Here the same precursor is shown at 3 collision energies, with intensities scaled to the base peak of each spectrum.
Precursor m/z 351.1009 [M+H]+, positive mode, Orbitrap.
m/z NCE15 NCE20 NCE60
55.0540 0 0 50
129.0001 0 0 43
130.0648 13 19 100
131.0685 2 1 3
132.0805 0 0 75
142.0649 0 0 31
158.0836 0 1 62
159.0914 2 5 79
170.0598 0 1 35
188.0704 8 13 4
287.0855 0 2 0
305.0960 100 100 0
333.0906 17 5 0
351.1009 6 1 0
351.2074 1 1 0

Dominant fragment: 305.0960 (C15H17N2O3S+) at low energy, 130.0648 (C9H8N+) at high energy.
FRAGMENTS	333.0906 C16H17N2O4S+; 305.0960 C15H17N2O3S+; 188.0704 C11H10NO2+; 170.0598 C11H8NO+; 159.0914 C10H11N2+; 158.0836 C10H10N2+; 142.0649 C10H8N+; 132.0805 C9H10N+
FORMULA	C16H18N2O5S
SMILES	O=C(NC(Cc1c[nH]c2ccccc12)C(=O)O)C1CCS(=O)(=O)C1
